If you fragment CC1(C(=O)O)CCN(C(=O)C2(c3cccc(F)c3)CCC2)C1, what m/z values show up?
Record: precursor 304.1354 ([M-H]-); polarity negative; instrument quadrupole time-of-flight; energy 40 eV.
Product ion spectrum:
minor [<5%]: [147.063 [C10H8F-]]
intermediate [5-30%]: [101.039 [C8H5-]]
dominant [>30%]: [149.077 [C10H10F-] 121.046 [C8H6F-]]
